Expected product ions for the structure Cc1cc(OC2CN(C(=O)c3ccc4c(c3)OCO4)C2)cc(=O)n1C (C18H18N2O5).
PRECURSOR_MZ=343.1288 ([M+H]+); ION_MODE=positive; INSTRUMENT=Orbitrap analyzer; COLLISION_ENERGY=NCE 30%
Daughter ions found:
# above 30% of base peak
149.0233 [C8H5O3+]
# 5-30%
178.0863 [C10H12NO2+] / 204.0656 [C11H10NO3+]
# below 5%
140.0706 [C7H10NO2+] / 152.0706 [C8H10NO2+] / 174.0914 / 288.0872 / 343.1285 [C18H19N2O5+]
